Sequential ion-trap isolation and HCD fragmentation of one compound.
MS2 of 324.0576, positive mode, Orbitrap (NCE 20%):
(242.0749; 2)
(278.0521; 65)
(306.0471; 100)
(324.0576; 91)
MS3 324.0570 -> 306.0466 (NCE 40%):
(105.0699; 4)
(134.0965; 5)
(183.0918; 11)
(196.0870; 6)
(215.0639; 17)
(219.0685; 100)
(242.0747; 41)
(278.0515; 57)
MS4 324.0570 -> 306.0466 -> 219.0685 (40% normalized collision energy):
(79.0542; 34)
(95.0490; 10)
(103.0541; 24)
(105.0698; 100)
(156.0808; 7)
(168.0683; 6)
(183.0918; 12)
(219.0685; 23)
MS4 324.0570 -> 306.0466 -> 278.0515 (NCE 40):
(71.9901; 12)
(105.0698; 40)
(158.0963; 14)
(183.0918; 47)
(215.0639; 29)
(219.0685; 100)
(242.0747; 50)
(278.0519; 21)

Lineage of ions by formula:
C14H15ClN3O2S+ -(H2O)-> C14H13ClN3OS+ -(CO)-> C13H13ClN3S+
Q: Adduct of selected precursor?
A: [M+H]+
Q: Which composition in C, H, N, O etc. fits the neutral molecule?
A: C14H14ClN3O2S
Q: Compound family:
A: Thioethers / Aryl thioethers
Q: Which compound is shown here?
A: Pirinixic acid
Q: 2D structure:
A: Cc1cccc(Nc2cc(Cl)nc(SCC(=O)O)n2)c1C
